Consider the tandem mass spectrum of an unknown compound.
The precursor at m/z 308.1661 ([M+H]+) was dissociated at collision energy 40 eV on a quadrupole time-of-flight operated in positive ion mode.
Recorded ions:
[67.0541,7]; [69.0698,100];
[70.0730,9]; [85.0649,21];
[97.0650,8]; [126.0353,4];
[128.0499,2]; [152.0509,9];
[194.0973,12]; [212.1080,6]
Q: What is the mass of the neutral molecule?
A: 307.1584
Q: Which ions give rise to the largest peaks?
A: 194.0973 C11H13FNO+; 85.0649 C5H9O+; 69.0698 C5H9+
Q: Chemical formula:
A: C17H22FNO3
Q: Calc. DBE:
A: 7
Q: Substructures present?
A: amide; benzene ring; aryl fluoride
Q: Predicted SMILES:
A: C1CCC(C(=O)Nc2cc(F)ccc2OCC2CCCO2)C1
